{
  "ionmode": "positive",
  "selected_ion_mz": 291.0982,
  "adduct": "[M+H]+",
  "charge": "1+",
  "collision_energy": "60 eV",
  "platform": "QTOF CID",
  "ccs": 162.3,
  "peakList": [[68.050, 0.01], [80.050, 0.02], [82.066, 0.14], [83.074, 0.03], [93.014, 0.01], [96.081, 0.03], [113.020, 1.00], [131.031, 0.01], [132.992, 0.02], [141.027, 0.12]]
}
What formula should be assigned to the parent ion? C12H17F2N2O2S+. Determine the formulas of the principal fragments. 113.020 C6H3F2+, 82.066 C5H8N+. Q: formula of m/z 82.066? C5H8N+. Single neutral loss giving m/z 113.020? C6H14N2O2S. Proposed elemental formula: C12H16F2N2O2S. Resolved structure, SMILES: CNCC1CCN(S(=O)(=O)c2cc(F)cc(F)c2)C1.
